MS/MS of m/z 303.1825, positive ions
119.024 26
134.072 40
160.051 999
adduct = [M+H]+
formula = C16H22N4O2
fragments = 160.051 C8H6N3O+, 134.072 C7H8N3+
groups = alcohol; urea; pyridine; imidazole
smiles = O=C(NCCC1CCCCC1O)Nc1ccc2nccn2c1
instrument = Bruker timsTOF Pro 2
collision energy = 40 eV
ccs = 177.2
